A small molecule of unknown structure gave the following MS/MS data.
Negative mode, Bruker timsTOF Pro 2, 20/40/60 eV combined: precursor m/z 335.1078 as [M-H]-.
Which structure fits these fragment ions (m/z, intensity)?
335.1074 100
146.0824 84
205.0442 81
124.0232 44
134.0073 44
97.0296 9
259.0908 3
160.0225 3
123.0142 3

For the [M-H]- case the neutral comes to 335.1078 + 1.0073 = 336.1151 Da.
Of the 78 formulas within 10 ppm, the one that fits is C16H20N2O4S (+2.1 ppm, RDBE 8).
Main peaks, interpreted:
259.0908 C14H15N2OS-, loss of C2H4O3
205.0442 C10H9N2OS-, loss of C6H10O3
160.0225 C9H6NS-, loss of C7H13NO4
146.0824 C6H12NO3-, loss of C10H7NOS
134.0073 C7H4NS-, loss of C9H15NO4
97.0296 C5H5O2-, loss of C11H14N2O2S
In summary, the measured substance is COCC(C)(CC(=O)O)NC(=O)CCc1nc2ccccc2s1, of composition C16H20N2O4S.
